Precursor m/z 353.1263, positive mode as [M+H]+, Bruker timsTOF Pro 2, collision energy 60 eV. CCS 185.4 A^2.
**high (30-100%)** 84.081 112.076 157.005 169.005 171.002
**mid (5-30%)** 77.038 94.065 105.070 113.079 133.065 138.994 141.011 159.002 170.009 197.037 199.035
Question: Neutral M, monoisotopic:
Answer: 352.1190
Question: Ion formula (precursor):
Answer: C17H22ClN2O4+
Question: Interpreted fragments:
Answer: 169.005 C8H6ClO2+, 157.005 C7H6ClO2+, 112.076 C6H10NO+, 94.065 C6H8N+, 84.081 C5H10N+
Question: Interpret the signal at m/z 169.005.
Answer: C8H6ClO2+
Question: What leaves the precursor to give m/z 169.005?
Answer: C9H16N2O2
Question: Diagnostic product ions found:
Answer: 84.081 = tetrahydropyridinium (piperidine type); 77.038 = phenyl
Question: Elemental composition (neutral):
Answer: C17H21ClN2O4
Question: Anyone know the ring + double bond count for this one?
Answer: 8
Question: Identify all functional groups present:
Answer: amide, benzene ring, piperidine, aryl chloride
Question: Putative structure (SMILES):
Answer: NC(=O)C1CCN(C(=O)Cc2cc(Cl)c3c(c2)OCCCO3)CC1
